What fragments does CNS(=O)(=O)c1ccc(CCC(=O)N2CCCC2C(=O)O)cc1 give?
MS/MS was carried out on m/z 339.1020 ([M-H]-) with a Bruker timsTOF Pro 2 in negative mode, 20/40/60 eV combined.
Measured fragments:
+++ >30%: 339.1022 [C15H19N2O5S-]; 224.0389 [C10H10NO3S-]; 114.0562 [C5H8NO2-] | ++ 5-30%: 295.1118 [C14H19N2O3S-]; 196.0438 [C9H10NO2S-] | + <5%: 321.0920 [C15H17N2O4S-]; 167.0169 [C8H7O2S-]; 132.0819 [C9H10N-]; 93.9968 [CH4NO2S-]
